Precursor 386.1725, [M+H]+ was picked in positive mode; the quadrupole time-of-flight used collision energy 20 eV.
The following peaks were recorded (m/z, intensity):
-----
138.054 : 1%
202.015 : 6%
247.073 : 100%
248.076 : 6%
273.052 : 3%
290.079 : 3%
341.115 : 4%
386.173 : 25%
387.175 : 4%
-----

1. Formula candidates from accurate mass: C21H19N7O (+0.3 ppm), C17H30ClF2NO2S (-0.4 ppm), C15H26F3N3O3S (+1.4 ppm), C11H28N7O4PS (-2.3 ppm); 86 CHNOPSFCl formulas within 10 ppm
2. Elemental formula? C15H26F3N3O3S
3. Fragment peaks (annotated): 341.115 C13H20F3N2O3S+, 290.079 C8H15F3N3O3S+, 273.052 C8H12F3N2O3S+, 202.015 C5H7F3NO2S+
4. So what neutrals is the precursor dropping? C2H7N (dimethylamine or ethylamine) to 341.115
5. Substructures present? sulfonamide, urea, pyrrolidine, trifluoromethyl
6. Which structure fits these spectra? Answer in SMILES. CN(C)S(=O)(=O)C1CN(C(=O)NCC2CC(C)(C)C2)CC1C(F)(F)F
